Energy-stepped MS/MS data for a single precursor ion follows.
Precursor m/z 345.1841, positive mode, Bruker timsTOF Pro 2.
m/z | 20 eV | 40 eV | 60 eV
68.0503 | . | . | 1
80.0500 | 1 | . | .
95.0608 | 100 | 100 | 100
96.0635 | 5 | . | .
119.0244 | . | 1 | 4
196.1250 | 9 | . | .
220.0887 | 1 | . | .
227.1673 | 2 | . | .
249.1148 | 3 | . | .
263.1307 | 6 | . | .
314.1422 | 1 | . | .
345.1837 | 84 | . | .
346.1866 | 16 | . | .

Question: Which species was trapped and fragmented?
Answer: [M+H]+
Question: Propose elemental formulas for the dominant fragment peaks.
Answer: 95.0608 C5H7N2+
Question: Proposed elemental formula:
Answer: C17H21FN6O
Question: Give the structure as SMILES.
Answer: CN(CC1CC(F)CN1Cc1ccnn1C)C(=O)c1c[nH]c(C#N)c1
